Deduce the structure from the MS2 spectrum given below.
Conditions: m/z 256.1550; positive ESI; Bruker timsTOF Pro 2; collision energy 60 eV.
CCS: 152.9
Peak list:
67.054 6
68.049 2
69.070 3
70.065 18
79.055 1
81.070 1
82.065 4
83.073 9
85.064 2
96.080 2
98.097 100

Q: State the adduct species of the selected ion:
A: [M+H]+
Q: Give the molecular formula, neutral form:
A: C13H21NO4
Q: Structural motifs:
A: carboxylic acid; amide; piperidine
Q: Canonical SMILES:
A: CC1CCCN(C(=O)C2CCCOC2)C1C(=O)O
